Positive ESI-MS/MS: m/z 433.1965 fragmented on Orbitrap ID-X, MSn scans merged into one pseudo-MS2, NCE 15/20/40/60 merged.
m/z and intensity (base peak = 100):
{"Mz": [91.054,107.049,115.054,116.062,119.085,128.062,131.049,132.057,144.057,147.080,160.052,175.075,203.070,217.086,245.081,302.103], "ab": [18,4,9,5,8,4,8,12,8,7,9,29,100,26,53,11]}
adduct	[M+H]+
formula	C22H28N2O7
fragments	302.103 C16H16NO5+; 245.081 C14H13O4+; 217.086 C13H13O3+; 203.070 C12H11O3+; 175.075 C11H11O2+; 160.052 C10H8O2+; 144.057 C10H8O+; 132.057 C9H8O+
rdbe	10
class	Organic acids and derivatives / Carboxylic acids and derivatives
name	EiM07-28458
smiles	Cc1c(CCC(=O)NCC(=O)NC(CC(C)C)C(=O)O)c(=O)oc2c(C)c(O)ccc12
